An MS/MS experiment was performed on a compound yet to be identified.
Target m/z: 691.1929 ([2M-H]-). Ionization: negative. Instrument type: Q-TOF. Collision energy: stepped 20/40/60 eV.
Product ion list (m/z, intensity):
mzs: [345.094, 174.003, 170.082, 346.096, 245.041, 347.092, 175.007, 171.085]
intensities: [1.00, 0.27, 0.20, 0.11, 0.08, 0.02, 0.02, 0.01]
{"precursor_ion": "C28H37F2N4O10S2-", "fragments": "174.003 C6H5FNO2S-, 170.082 C8H12NO3-", "formula": "C14H19FN2O5S", "rdbe": "6", "groups": "carboxylic acid, amide, sulfonamide, benzene ring, aryl fluoride", "smiles": "CC(NC(=O)CCNS(=O)(=O)c1ccc(F)cc1)C(C)C(=O)O", "name": "3-[3-(4-fluorobenzenesulfonamido)propanamido]-2-methylbutanoic acid"}
